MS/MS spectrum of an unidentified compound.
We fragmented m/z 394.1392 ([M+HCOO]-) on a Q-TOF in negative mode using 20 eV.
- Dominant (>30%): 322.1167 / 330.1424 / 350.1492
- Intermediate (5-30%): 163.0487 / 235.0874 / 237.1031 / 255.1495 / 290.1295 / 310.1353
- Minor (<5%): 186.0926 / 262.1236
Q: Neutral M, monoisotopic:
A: 349.1426
Q: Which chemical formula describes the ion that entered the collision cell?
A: C21H20N3O5-
Q: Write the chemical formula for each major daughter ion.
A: 350.1492 C20H20N3O3-, 290.1295 C18H16N3O-
Q: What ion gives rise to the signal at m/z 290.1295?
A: C18H16N3O-
Q: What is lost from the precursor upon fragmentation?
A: CO2 (carbon dioxide) to 350.1492
Q: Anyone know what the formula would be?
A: C20H19N3O3
Q: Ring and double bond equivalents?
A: 13
Q: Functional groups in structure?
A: carboxylic acid; amide; benzene ring; pyrazole
Q: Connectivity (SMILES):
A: O=C(O)CCc1ccc(NC(=O)c2cnn(Cc3ccccc3)c2)cc1
